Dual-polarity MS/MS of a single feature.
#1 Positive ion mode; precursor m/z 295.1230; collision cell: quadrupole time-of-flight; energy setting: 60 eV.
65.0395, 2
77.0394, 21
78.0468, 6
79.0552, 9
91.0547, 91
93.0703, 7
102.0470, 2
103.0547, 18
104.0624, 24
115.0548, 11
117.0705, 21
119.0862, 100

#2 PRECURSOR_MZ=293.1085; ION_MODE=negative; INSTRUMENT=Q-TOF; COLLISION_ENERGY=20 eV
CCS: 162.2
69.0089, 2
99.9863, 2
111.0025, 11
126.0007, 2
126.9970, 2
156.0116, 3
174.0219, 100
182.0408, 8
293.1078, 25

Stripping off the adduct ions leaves 294.1157 from 295.1230 as [M+H]+, 294.1158 from 293.1085 as [M-H]-.
FORMULA	C13H18N4O2S
FRAGMENTS	from the [M+H]+ precursor, 119.0862 C9H11+, 117.0705 C9H9+, 104.0624 C8H8+, 91.0547 C7H7+, 77.0394 C6H5+
SMILES	Cc1ccc(CS(=O)(=O)C(C)c2nnnn2C)cc1C
